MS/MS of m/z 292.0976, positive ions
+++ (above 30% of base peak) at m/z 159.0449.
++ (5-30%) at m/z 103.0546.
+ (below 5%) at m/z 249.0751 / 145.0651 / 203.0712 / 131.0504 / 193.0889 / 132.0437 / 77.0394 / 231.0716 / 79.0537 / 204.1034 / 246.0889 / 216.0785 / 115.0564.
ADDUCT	[M+H-CH3OH]+
CANDIDATE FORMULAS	C20H13N5 (-1.7 ppm), C10H19FN5O4P (+2.1 ppm), C19H17NO4 (+2.4 ppm), C7H20F3N7S2 (-2.6 ppm); 51 CHNOPSFCl formulas within 10 ppm
FORMULA	C19H17NO4
SMILES	COC(=O)c1ccc(C)c(NC(=O)c2oc3ccccc3c2C)c1
INSTRUMENT	Bruker timsTOF Pro 2
COLLISION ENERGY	40 eV
CCS	169.6
